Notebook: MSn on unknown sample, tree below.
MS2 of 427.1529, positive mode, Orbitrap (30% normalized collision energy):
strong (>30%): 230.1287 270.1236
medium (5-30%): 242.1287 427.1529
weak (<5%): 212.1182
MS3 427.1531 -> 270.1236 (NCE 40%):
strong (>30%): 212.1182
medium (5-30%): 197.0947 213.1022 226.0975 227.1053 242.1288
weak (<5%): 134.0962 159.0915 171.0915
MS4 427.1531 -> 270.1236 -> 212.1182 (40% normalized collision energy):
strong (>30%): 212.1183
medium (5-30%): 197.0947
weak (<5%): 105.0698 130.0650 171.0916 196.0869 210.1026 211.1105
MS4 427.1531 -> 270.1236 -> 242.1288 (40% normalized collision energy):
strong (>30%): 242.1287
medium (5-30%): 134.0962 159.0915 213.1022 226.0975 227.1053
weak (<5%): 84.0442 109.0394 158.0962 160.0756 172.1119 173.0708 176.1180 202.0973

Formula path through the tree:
C22H24ClN4O3+ -(C7H8ClNO)-> C15H16N3O2+ -(C2H2O2)-> C13H14N3+
C22H24ClN4O3+ -(C7H8ClNO)-> C15H16N3O2+ -(CO)-> C14H16N3O+
Question: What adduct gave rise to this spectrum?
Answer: [M+H]+
Question: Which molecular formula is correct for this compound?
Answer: C22H23ClN4O3
Question: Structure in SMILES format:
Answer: COc1ccc(NC(=O)Cn2c(Nc3cc(C)cc(C)c3)nc(C)cc2=O)cc1Cl
